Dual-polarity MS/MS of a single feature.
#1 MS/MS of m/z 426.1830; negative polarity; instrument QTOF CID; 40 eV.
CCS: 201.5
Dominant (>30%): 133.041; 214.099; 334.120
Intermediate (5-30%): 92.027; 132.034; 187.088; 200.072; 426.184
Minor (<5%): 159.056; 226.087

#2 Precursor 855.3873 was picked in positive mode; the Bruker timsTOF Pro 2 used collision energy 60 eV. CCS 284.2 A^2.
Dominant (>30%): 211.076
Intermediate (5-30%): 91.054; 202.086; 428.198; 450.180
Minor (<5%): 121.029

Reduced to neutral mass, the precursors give 427.1903 from 426.1830 as [M-H]-; 427.1900 from 855.3873 as [2M+H]+.
FORMULA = C26H25N3O3
FRAGMENTS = from the [2M+H]+ precursor, 428.198 C26H26N3O3+, 211.076 C14H11O2+, 202.086 C12H12NO2+, 121.029 C7H5O2+, 91.054 C7H7+
SMILES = O=C(c1cccc(OCc2ccccc2)c1)N1CCC(n2c(=O)[nH]c3ccccc32)CC1
